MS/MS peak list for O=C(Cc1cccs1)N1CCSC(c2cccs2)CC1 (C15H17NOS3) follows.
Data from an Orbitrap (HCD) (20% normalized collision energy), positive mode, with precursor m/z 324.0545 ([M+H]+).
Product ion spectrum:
strong at m/z 123.026 [C7H7S+]	214.035 [C9H12NOS2+].
medium at m/z 90.037 [C3H8NS+]	154.032 [C7H8NOS+]	180.048 [C9H10NOS+]	324.054 [C15H18NOS3+].
weak at m/z 97.011 [C5H5S+].
